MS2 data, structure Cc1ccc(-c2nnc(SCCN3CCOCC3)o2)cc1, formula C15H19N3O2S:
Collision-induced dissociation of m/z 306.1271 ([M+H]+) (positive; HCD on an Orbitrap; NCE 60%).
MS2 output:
42.034 <8%>
58.995 <4%>
70.065 <30%>
84.080 <11%>
86.096 <3%>
102.000 <7%>
114.091 <100%>
